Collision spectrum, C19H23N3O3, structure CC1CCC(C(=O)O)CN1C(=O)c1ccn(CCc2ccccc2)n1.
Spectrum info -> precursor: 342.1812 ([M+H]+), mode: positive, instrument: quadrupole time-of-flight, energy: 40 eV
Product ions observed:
199.0875 63
171.0928 3
131.0498 14
105.0703 100
103.0546 5
98.0968 6
95.0245 3
79.0545 3
77.0386 2
CCS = 182.2
